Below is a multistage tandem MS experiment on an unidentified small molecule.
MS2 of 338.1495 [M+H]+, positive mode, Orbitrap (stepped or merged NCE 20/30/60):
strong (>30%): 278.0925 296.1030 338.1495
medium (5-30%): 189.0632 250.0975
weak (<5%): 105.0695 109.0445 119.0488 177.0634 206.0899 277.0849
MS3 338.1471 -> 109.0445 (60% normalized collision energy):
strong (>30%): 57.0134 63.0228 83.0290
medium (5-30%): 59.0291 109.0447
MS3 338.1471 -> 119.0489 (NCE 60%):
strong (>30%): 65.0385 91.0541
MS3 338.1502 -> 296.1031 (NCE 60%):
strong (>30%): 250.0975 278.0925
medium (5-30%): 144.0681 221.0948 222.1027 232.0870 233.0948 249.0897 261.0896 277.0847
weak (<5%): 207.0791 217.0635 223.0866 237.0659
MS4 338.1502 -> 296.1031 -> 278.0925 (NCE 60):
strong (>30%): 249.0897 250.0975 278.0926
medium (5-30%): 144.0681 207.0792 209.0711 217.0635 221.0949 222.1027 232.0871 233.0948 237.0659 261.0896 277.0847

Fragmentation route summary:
C19H20N3O3+ -(C3H6)-> C16H14N3O3+ -(H2O)-> C16H12N3O2+
Question: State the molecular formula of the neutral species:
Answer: C19H19N3O3
Question: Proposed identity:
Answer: PROPAN-2-YL 4-[(4-HYDROXYPHENYL)AMINO]-7-METHYL-1,8-NAPHTHYRIDINE-3-CARBOXYLATE
Question: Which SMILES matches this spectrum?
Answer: Cc1ccc2c(Nc3ccc(O)cc3)c(C(=O)OC(C)C)cnc2n1
